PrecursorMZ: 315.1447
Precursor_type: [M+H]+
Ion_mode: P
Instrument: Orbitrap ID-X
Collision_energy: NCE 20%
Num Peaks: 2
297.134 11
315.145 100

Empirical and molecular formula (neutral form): C16H18N4O3
Major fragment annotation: 297.134 C16H17N4O2+
Neutral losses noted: H2O (water) to 297.134
Sum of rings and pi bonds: 10
What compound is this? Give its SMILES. Cc1cc(Nc2ccccc2C(=O)O)nc(N2CCOCC2)n1
